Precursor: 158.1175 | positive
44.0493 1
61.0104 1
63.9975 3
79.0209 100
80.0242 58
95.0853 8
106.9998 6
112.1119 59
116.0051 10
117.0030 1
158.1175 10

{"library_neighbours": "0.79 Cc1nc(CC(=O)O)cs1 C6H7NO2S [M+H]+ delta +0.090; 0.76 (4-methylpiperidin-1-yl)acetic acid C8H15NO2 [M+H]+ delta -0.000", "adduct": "[M+H]+", "neutral_mass": "157.1103", "candidate_formulas": "C8H15NO2 (-0.4 ppm)", "formula": "C8H15NO2", "class": "Organic acids and derivatives > Carboxylic acids and derivatives", "groups": "carboxylic acid, primary amine", "name": "1-Amino-2-methylcyclohexanecarboxylic acid", "smiles": "CC1CCCCC1(N)C(=O)O", "instrument": "Orbitrap ID-X", "collision_energy": "20% (normalized)"}
